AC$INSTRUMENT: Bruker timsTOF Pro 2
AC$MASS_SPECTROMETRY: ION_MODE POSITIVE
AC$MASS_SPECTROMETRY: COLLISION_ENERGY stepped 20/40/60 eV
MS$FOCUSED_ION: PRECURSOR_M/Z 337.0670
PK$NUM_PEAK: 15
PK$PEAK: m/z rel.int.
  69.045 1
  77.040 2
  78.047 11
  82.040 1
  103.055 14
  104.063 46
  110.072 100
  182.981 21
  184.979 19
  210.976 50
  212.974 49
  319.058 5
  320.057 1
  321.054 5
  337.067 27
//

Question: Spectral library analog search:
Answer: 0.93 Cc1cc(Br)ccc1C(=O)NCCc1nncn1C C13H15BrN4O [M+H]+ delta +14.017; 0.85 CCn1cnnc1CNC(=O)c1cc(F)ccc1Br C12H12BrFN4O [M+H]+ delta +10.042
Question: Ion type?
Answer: [M+H]+
Question: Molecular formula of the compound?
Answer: C14H17BrN4O
Question: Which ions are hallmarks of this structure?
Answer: 77.040 = phenyl
Question: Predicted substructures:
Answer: amide; benzene ring; aryl bromide
Question: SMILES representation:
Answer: Cc1cc(C)c(Br)c(C(=O)NCCc2nncn2C)c1
